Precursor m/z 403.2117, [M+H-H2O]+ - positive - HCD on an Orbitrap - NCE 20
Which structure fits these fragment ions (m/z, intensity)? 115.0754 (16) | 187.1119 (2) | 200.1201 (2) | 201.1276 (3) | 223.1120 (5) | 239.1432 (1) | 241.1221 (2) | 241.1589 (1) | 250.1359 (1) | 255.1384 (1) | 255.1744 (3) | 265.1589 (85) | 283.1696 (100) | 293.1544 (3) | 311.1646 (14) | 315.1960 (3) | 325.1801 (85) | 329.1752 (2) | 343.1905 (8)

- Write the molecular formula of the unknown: C23H32O7
- To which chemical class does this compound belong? Lipids and lipid-like molecules > Prenol lipids > Diterpenoids
- Which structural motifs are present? ester; phenol; alcohol; methoxy; benzene ring
- Predicted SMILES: COC(=O)C1(C)CCC(O)C2(C)c3c(O)cc(C(C)C)cc3C(O)C(OC(C)=O)C12
